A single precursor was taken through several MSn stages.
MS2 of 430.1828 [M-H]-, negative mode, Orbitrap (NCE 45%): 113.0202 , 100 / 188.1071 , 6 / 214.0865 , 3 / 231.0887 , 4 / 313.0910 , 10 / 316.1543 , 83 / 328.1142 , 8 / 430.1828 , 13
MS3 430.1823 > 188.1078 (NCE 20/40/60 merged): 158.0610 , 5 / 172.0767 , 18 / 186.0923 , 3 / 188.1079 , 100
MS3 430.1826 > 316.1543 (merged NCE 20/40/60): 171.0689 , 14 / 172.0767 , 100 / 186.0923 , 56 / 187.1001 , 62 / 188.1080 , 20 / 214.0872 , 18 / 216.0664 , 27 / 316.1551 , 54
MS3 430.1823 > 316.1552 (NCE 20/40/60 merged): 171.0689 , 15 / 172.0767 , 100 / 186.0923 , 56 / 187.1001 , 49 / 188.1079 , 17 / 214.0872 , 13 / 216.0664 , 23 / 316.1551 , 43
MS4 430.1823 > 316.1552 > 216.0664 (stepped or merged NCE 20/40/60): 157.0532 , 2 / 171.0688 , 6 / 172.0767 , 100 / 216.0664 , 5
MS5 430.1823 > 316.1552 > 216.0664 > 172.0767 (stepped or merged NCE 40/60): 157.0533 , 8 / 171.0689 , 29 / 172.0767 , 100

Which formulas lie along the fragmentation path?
C24H26F2NO4- -(C12H12F2O3)-> C12H14NO-
C24H26F2NO4- -(C6H4F2)-> C18H22NO4- -(C6H12O)-> C12H10NO3- -(CO2)-> C11H10NO-
formula	C24H27F2NO4
smiles	CC1=C(C(=O)OCC2CCCO2)C(c2ccc(F)c(F)c2)C2=C(CC(C)(C)CC2=O)N1
